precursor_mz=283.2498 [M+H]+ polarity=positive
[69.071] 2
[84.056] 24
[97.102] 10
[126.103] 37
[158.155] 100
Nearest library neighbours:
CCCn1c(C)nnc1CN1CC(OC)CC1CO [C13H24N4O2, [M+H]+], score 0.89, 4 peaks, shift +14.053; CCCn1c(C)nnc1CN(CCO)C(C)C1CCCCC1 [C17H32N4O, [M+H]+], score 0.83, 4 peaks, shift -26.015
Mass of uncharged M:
282.2420
Formula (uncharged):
C15H30N4O
Assign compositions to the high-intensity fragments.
158.155 C9H20NO+; 126.103 C6H12N3+; 97.102 C7H13+; 84.056 C3H6N3+
Resolved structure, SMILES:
CCCn1c(C)nnc1CN(C)C(CO)CC(C)(C)C
Instrument:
Bruker timsTOF Pro 2
CE:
40 eV
Collision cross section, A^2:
172.7
